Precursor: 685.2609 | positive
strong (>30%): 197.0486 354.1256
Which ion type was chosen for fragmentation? [2M+Na]+
State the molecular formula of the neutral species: C17H21N3O2S
Instrument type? Bruker timsTOF Pro 2
Collision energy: stepped 20/40/60 eV
CCS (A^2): 248.6
